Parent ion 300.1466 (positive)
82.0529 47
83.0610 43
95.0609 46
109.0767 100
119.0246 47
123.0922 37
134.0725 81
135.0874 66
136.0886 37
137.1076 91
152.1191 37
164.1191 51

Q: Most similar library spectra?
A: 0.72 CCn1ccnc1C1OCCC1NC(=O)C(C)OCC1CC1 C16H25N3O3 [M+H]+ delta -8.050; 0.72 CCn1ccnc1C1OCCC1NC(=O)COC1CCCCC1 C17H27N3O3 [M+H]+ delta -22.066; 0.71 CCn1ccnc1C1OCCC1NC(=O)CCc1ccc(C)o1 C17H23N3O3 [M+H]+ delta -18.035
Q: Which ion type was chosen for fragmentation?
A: [M+H]+
Q: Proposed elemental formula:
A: C15H17N5O2
Q: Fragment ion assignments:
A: 164.1191 C9H14N3+, 137.1076 C8H13N2+, 134.0725 C7H8N3+, 119.0246 C6H3N2O+, 109.0767 C6H9N2+
Q: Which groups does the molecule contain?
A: amide; nitrile; imidazole
Q: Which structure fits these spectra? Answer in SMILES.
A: c1(C2OCCC2NC(=O)c2cc(C#N)c[nH]2)nccn1CC
Q: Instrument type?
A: Bruker timsTOF Pro 2
Q: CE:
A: 60 eV
